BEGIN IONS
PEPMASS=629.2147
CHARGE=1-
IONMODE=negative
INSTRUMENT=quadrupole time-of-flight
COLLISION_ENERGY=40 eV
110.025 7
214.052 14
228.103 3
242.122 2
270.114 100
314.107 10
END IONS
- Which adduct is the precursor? [2M-H]-
- Exact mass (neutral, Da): 315.1107
- Deduce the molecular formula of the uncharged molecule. C17H17NO5
- Identify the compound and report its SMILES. CC1(C)CC(NC(=O)c2ccc(C(=O)O)o2)c2ccccc2O1
